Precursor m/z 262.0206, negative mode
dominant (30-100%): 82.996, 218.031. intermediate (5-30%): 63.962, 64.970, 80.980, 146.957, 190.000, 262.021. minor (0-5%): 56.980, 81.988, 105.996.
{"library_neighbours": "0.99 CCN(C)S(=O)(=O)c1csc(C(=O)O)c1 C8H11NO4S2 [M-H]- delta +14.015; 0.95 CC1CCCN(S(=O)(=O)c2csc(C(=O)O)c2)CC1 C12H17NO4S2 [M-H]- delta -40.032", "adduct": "[M-H]-", "formula": "C9H13NO4S2", "fragments": "218.031 C8H12NO2S2-; 82.996 C4H3S-; 64.970 HO2S-", "neutral_losses": "CO2 (carbon dioxide) to 218.031", "smiles": "CCN(CC)S(=O)(=O)c1csc(C(=O)O)c1", "instrument": "Orbitrap ID-X", "collision_energy": "merged NCE 15/20/60"}
